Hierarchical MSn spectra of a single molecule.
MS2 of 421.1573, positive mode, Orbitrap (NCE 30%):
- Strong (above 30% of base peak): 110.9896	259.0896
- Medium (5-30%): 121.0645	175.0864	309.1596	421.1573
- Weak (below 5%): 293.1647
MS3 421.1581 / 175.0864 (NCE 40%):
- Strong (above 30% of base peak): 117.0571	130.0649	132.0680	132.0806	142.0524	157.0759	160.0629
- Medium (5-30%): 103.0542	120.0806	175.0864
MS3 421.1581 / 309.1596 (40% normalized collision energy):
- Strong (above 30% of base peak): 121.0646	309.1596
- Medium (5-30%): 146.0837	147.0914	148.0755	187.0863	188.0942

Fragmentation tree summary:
C24H25N2O3S+, minus C14H14O2S gives C10H11N2O+
C24H25N2O3S+, minus C5H4OS gives C19H21N2O2+
ADDUCT	[M+H]+
FORMULA	C24H24N2O3S
SMILES	c1ccsc1C(=O)N1CCc2ccc(NC(=O)CCc3ccc(OC)cc3)cc2C1
